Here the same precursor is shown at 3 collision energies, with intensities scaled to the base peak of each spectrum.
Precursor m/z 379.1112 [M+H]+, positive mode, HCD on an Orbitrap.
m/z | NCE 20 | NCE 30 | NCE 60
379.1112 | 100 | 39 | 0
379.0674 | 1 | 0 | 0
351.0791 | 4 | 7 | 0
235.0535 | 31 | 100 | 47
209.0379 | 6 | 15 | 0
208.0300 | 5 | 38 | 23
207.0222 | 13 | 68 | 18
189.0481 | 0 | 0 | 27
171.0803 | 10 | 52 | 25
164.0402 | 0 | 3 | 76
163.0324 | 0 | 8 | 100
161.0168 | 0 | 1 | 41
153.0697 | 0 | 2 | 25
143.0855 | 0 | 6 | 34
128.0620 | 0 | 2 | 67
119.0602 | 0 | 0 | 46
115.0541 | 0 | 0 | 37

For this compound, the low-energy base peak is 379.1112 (C21H19N2O3S+) and the high-energy base peak is 163.0324 (C8H7N2S+).
Question: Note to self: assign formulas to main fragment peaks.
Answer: 235.0535 C11H11N2O2S+, 209.0379 C9H9N2O2S+, 208.0300 C9H8N2O2S+, 207.0222 C9H7N2O2S+, 189.0481 C10H9N2S+, 171.0803 C12H11O+, 164.0402 C8H8N2S+, 163.0324 C8H7N2S+
Question: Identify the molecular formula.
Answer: C21H18N2O3S
Question: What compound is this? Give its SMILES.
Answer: O=C(O)Cn1c(SCCOc2cccc3ccccc23)nc2ccccc21
